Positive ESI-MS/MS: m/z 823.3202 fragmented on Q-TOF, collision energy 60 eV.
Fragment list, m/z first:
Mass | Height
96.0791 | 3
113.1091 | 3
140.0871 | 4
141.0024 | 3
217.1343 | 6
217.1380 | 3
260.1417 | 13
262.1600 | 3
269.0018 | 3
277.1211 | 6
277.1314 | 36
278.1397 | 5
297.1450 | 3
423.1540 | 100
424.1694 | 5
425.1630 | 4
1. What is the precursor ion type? [2M+Na]+
2. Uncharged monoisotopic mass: 400.1648
3. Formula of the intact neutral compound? C22H20N6O2
4. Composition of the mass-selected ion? C44H40N12NaO4+
5. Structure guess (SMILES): O=C(NC1CCCN(C(=O)c2cnc3[nH]nnc3c2)C1)c1ccc2ccccc2c1
